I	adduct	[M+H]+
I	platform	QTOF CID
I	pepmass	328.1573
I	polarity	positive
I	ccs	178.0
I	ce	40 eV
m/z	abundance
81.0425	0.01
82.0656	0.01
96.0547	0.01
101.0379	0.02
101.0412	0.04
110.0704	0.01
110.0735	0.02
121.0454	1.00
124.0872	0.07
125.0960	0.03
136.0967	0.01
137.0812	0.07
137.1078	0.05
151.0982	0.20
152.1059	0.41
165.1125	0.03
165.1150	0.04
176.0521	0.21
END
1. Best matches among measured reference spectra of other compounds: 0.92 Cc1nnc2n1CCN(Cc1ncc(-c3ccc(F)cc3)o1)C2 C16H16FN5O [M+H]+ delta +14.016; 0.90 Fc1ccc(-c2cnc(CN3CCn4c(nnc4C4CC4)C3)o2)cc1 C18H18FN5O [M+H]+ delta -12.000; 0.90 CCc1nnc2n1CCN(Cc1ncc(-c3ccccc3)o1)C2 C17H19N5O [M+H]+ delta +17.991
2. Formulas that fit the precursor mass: C17H18FN5O (+1.5 ppm), C13H27Cl2N3O2 (+6.1 ppm), C14H24F3NO2S (+6.2 ppm), C19H21NO4 (+9.1 ppm), C17H23F2NOS (+9.7 ppm); 36 CHNOPSFCl formulas within 10 ppm
3. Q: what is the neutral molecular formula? C17H18FN5O
4. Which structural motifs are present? tertiary amine, benzene ring, aryl fluoride
5. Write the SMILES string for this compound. CCc1nnc2n1CCN(Cc1ncc(-c3ccc(F)cc3)o1)C2
